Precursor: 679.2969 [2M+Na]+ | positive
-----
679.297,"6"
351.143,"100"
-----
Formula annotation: C17H20N4O3
Which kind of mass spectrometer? Bruker timsTOF Pro 2
CE: 20 eV
Collision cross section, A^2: 275.9
